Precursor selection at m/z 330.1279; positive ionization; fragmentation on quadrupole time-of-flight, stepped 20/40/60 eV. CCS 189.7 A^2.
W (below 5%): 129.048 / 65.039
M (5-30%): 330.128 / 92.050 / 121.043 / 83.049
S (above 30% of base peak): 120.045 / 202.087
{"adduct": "[M+H]+", "formula": "C17H19N3O2S", "groups": "amide; benzene ring; thiazole", "smiles": "Cc1nc(NC(=O)c2ccc(NC(=O)C3CC3C)cc2)sc1C"}
